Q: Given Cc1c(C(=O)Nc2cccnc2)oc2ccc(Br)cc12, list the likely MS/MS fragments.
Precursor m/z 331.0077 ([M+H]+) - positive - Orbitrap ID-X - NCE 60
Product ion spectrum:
# m/z  Int. %
331.0075  4
236.9545  37
180.9644  6
121.0392  100
102.0460  5
96.0439  53
95.0599  6
68.0491  3
